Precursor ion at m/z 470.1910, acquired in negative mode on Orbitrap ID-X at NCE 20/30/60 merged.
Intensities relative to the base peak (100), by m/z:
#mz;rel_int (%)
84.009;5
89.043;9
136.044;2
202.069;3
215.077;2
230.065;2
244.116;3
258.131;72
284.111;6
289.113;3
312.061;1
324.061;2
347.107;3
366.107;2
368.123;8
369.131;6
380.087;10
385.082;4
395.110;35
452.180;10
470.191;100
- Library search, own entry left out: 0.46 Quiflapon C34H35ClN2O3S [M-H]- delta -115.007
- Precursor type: [M-H]-
- What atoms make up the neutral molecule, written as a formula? C27H34ClNO2S
- Top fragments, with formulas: 452.180 C27H31ClNOS-, 380.087 C22H19ClNOS-, 368.123 C22H23ClNS-, 284.111 C17H18NOS-, 258.131 C16H20NS-, 89.043 C4H9S-
- What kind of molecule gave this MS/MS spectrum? N-alkylindoles
- Tentative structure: C(c1c(SC(C)(C)C)c2cc(C(C)C)ccc2n1Cc1ccc(Cl)cc1)C(C)(C)C(=O)O
